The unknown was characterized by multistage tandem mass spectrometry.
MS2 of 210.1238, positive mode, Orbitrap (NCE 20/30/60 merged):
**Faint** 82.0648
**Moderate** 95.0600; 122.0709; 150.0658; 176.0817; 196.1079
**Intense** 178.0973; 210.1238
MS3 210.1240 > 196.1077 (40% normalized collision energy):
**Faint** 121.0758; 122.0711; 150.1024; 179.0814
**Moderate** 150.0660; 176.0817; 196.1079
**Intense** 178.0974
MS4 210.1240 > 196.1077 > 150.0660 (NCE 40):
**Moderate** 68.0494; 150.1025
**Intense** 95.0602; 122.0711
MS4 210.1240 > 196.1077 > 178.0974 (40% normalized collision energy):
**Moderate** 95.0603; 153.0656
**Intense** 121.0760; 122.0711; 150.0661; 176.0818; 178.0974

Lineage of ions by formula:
C10H16N3O2+ -(CH2)-> C9H14N3O2+ -(C2H6O)-> C7H8N3O+
C10H16N3O2+ -(CH2)-> C9H14N3O2+ -(H2O)-> C9H12N3O+
Q: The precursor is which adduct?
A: [M+H]+
Q: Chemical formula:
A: C10H15N3O2
Q: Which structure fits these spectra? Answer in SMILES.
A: C1CNCCC1c1ncc(C(=O)OC)[nH]1
Q: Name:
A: methyl 2-(piperidin-4-yl)-1H-imidazole-4-carboxylate
